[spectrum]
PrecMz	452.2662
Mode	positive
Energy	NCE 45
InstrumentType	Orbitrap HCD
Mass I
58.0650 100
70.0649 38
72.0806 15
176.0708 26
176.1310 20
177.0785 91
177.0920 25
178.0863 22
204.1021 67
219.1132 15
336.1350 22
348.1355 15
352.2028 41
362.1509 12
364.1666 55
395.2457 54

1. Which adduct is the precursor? [M+H]+
2. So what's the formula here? C25H33N5O3
3. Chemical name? (rac)-BAY1238097
4. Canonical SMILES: CNC(=O)N1N=C(c2ccc(N3CCN(C)CC3)cc2)c2cc(OC)c(OC)cc2CC1C
